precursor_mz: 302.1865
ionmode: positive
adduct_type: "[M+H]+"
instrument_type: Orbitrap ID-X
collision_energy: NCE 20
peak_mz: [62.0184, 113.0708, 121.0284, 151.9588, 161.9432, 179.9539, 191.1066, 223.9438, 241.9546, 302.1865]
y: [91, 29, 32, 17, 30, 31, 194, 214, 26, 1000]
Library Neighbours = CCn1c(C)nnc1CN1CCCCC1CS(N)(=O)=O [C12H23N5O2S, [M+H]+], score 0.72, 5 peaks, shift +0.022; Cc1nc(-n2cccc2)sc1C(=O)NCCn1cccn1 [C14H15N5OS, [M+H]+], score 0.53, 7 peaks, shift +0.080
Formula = C17H23N3O2
Fragments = 191.1066 C12H15O2+, 121.0284 C7H5O2+
Rdbe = 8
Smiles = CCCCCOc1ccc(C(=O)Nc2cc(C)nn2C)cc1
Name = N-(1,3-dimethyl-1H-pyrazol-5-yl)-4-(pentyloxy)benzamide
